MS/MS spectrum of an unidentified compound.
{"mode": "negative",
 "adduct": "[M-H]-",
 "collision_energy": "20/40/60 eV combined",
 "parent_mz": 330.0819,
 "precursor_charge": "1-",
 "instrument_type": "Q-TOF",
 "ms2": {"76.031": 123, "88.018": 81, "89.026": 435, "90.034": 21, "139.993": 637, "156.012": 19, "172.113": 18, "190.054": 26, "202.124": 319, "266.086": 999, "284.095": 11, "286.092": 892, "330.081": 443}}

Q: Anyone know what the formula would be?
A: C14H18FNO5S
Q: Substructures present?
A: carboxylic acid, sulfonamide, benzene ring, aryl fluoride
Q: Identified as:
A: 3-fluoro-4-{[(3-methyloxan-4-yl)methyl]sulfamoyl}benzoic acid
Q: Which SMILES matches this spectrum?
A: c1cc(S(=O)(=O)NCC2CCOCC2C)c(F)cc1C(=O)O
